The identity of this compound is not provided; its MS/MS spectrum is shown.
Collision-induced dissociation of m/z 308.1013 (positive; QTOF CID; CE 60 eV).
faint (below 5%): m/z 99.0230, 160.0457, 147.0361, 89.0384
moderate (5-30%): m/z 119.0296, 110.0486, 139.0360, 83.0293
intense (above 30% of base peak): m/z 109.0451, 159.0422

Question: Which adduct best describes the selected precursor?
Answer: [M+H]+
Question: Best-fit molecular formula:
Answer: C15H12F3N3O
Question: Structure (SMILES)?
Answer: Cc1nn(Cc2ccc(C(F)(F)F)cc2)c(=O)c(C#N)c1C
